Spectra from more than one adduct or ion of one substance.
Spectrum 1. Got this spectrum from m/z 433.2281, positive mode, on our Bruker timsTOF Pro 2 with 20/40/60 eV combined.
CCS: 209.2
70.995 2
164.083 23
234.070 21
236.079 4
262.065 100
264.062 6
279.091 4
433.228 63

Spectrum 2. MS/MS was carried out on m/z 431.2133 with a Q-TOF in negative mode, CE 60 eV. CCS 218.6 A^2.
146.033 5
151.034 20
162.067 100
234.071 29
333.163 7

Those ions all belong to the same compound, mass 432.2208 from 433.2281 as [M+H]+, 432.2206 from 431.2133 as [M-H]-.
- Give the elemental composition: C22H32N4O3S
- Which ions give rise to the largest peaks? from the [M+H]+ precursor, 279.091 C12H15N4O2S+; 234.070 C11H12N3OS+
- Predicted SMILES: Cc1nc(-c2c(C)c(C)nn(C)c2=O)sc1C(=O)NCC1CCCOC1C(C)(C)C
